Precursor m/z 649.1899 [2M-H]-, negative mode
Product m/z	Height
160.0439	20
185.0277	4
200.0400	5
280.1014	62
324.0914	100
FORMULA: C15H19NO5S
FRAGMENTS: 324.0914 C15H18NO5S-, 280.1014 C14H18NO3S-, 185.0277 C8H9O3S-, 160.0439 C6H10NO2S-
SMILES: COCc1cc(C(=O)O)cc(S(=O)(=O)N2CC=C(C)CC2)c1
INSTRUMENT: Bruker timsTOF Pro 2
COLLISION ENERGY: stepped 20/40/60 eV
CCS: 242.1
